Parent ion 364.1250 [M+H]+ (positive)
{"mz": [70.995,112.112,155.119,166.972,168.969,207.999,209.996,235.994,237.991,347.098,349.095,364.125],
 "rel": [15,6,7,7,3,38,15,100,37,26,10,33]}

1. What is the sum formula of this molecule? C18H22ClN3OS
2. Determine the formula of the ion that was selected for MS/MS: C18H23ClN3OS+
3. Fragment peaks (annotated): 347.098 C18H20ClN2OS+, 235.994 C11H7ClNOS+, 207.999 C10H7ClNS+, 155.119 C8H15N2O+, 112.112 C7H14N+
4. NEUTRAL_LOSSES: H3N (ammonia) to 347.098
5. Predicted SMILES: Cc1nc(-c2cccc(Cl)c2)sc1C(=O)N1CCCC(C(C)N)C1
6. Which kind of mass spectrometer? Bruker timsTOF Pro 2
7. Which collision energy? stepped 20/40/60 eV
8. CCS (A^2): 193.5
